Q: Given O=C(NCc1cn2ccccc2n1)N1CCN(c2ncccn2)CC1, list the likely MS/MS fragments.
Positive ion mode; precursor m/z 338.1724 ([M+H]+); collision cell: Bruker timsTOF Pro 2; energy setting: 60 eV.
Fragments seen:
**Strong (30-100%)** 131.061 [C8H7N2+]; 105.046 [C6H5N2+]
**Medium (5-30%)** 122.072 [C6H8N3+]; 78.035 [C5H4N+]
**Weak (0-5%)** 149.083 [C7H9N4+]; 148.088 [C8H10N3+]
Ion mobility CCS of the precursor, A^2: 186.3
